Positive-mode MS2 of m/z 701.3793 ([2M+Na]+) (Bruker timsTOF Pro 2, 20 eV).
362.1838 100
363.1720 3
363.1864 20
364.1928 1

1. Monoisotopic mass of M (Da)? 339.1947
2. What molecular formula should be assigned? C20H25N3O2
3. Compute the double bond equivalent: 10
